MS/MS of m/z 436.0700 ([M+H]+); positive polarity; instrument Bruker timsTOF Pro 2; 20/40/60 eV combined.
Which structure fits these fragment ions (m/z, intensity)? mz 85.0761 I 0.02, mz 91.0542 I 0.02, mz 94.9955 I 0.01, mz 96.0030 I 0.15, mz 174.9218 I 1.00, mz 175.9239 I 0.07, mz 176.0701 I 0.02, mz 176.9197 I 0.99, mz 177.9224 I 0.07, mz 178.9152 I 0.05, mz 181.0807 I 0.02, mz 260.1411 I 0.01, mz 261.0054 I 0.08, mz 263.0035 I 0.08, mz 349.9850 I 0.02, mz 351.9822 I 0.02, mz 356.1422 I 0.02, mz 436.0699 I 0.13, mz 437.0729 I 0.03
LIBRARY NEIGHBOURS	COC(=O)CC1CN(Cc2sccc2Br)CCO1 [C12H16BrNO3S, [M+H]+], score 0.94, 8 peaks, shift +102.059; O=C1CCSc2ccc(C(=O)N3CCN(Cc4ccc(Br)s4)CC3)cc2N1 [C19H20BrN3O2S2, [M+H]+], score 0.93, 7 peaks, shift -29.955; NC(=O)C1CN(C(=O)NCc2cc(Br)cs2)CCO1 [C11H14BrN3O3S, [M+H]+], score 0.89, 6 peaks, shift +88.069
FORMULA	C19H22BrN3O2S
FRAGMENTS	261.0054 C9H14BrN2S+; 174.9218 C5H4BrS+; 96.0030 C5H4S+
SMILES	N(CC(=O)N1CCN(Cc2ccc(Br)s2)CC1)C(=O)Cc1ccccc1
